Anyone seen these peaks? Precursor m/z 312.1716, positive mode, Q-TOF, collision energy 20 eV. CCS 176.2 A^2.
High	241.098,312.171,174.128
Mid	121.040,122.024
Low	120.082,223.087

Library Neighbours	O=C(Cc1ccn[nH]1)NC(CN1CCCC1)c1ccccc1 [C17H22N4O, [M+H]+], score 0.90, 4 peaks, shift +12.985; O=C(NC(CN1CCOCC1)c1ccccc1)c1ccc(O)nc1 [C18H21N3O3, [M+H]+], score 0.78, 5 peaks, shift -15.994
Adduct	[M+H]+
Formula	C18H21N3O2
Precursor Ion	C18H22N3O2+
Groups	amide; tertiary amine; benzene ring; pyridine; pyrrolidine
Smiles	c1(C(CN2CCCC2)NC(=O)c2cccnc2O)ccccc1
Name	2-hydroxy-N-[1-phenyl-2-(pyrrolidin-1-yl)ethyl]pyridine-3-carboxamide
